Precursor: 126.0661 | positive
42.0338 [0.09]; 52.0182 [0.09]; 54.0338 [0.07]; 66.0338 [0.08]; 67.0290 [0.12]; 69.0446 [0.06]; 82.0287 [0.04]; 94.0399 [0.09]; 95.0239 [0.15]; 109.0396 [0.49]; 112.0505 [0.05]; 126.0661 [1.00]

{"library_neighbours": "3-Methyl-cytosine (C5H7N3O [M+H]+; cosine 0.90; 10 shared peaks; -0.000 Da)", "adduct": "[M+H]+", "formula": "C5H7N3O", "neutral_losses": "H3N (ammonia) to 109.0396; CH4O (methanol) to 94.0399", "class": "Diazines / Pyrimidines and pyrimidine derivatives", "name": "2-methoxypyrimidin-4-amine", "smiles": "COc1nccc(N)n1", "instrument": "Orbitrap ID-X, MSn scans merged into one pseudo-MS2", "collision_energy": "stepped or merged NCE 20/40/45/60"}
